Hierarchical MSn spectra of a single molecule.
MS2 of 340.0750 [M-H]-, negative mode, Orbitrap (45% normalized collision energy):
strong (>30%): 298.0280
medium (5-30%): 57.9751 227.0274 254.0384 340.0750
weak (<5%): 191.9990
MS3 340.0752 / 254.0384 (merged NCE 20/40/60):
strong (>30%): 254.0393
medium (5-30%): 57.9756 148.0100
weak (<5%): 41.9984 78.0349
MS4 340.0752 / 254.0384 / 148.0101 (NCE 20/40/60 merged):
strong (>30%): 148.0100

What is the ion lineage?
C17H14N3O3S-, minus C4H6O2 gives C13H8N3OS-, minus C6H4NO gives C7H4N2S-
formula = C17H15N3O3S
smiles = CC(C)OC(=O)c1ccc2nc(NC(=O)c3cccnc3)sc2c1
